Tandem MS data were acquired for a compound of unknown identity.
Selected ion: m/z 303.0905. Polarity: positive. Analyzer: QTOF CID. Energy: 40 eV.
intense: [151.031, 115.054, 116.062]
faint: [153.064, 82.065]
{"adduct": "[M+H]+", "neutral_mass": "302.0822", "precursor_ion": "C16H16ClN2O2+", "fragments": "151.031 C9H8Cl+, 116.062 C9H8+, 115.054 C9H7+", "formula": "C16H15ClN2O2", "rdbe": "10", "groups": "amide; benzene ring; aryl chloride", "smiles": "O=C(NC1CCc2cc(Cl)ccc21)c1cc(C2CC2)no1", "name": "N-(5-chloro-2,3-dihydro-1H-inden-1-yl)-3-cyclopropyl-1,2-oxazole-5-carboxamide"}
